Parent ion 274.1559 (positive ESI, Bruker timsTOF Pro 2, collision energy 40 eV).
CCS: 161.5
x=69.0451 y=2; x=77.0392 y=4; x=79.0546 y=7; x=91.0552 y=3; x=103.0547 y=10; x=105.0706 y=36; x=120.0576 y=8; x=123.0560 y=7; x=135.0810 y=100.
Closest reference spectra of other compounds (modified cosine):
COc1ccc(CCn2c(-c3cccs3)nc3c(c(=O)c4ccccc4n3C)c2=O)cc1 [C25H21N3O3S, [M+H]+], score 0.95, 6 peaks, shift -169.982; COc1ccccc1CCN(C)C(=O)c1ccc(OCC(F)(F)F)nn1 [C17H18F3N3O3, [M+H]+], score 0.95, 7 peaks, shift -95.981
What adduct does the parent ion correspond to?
[M+H]+
Best-fit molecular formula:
C15H19N3O2
Calculated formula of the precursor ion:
C15H20N3O2+
Rings/DBs:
8
Groups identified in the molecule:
amide; methoxy; benzene ring; pyrazole
Identify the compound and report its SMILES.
COc1ccc(CCNC(=O)CCn2cccn2)cc1
